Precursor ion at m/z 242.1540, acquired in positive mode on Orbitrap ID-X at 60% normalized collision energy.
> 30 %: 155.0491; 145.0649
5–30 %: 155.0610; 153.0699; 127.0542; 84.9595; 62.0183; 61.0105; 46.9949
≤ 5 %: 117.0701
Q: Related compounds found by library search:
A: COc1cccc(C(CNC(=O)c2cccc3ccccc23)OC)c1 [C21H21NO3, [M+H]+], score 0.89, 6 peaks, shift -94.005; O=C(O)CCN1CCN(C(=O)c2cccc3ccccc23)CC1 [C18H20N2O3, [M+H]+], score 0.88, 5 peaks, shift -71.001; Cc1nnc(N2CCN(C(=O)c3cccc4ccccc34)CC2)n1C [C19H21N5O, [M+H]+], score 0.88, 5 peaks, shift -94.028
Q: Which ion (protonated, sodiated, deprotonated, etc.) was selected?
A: [M]+
Q: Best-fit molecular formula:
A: C16H20NO+
Q: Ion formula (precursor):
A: C16H20NO+
Q: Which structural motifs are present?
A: ketone, quaternary ammonium, benzene ring
Q: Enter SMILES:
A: C[N+](C)(C)CCC(=O)c1ccc2ccccc2c1
Q: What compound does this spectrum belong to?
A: beta-NETA
